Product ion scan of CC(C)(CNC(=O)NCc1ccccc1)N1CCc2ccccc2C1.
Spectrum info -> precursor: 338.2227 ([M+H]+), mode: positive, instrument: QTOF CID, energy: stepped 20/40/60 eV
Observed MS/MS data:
338.2232:100.0
205.1343:89.2
72.0808:61.1
134.0970:42.9
91.0544:40.0
231.1500:9.1
205.1711:8.5
105.0698:6.1
CCS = 183.1
